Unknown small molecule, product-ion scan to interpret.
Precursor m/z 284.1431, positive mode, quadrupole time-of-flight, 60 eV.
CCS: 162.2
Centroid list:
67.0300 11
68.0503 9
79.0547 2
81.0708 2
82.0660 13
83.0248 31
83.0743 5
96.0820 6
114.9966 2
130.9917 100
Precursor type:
[M+H-H2O]+
Parent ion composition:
C13H22N3O2S+
Assignment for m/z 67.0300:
C3H3N2+
Q: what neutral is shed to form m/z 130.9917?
C10H19N
What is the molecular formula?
C13H23N3O3S
Translate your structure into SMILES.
CC(C)n1cc(S(=O)(=O)N2CCCC(C)(O)CC2)cn1
